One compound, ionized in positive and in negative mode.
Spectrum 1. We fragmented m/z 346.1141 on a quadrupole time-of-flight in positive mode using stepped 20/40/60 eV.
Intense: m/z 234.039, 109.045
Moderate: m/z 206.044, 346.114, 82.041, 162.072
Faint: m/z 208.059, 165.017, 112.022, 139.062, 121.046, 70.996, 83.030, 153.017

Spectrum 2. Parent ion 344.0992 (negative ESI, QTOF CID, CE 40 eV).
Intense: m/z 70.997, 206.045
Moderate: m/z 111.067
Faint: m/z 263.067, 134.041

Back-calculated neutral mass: 345.1068 from 346.1141 as [M+H]+; 345.1065 from 344.0992 as [M-H]-.
formula: C16H16FN5OS
fragments: from the [M-H]- precursor, 206.045 C11H9FNS-, 111.067 C4H7N4-
smiles: Cc1nc(Cc2ccc(F)cc2)sc1C(=O)N(C)Cc1nnc[nH]1
